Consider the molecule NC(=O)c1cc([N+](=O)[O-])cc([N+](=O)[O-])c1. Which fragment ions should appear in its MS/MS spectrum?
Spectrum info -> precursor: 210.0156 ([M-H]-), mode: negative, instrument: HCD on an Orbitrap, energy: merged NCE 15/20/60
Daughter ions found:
s (>30%): 41.9982 [CNO-] | m (5-30%): 210.0151 [C7H4N3O5-] 167.0097 [C6H3N2O4-] 63.0236 45.9930 [NO2-] | w (<5%): 91.0185
